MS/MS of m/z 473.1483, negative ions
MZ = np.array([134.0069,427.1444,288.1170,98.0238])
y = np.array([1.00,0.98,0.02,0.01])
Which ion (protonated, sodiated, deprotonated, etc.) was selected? [M+HCOO]-. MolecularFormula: C21H24N4O4S. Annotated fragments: 427.1444 C21H23N4O4S-, 134.0069 C7H4NS-. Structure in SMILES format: N1(CC(=O)NC2CCCCCN(C(=O)c3nc4ccccc4s3)C2)C(=O)CCC1=O. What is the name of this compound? N-[1-(1,3-benzothiazole-2-carbonyl)azocan-3-yl]-2-(2,5-dioxopyrrolidin-1-yl)acetamide. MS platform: Bruker timsTOF Pro 2. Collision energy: 20/40/60 eV combined. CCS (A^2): 208.2.
